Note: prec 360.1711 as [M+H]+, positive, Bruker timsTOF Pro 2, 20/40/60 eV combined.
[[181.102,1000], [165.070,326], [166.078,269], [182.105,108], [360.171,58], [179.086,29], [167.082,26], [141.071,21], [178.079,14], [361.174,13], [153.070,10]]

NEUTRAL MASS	359.1634
FORMULA	C22H21N3O2
PRECURSOR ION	C22H22N3O2+
NAME	2-cyclopropyl-N-({3'-methyl-[1,1'-biphenyl]-3-yl}methyl)-6-oxo-1,6-dihydropyrimidine-4-carboxamide
SMILES	Cc1cccc(-c2cccc(CNC(=O)c3cc(=O)[nH]c(C4CC4)n3)c2)c1
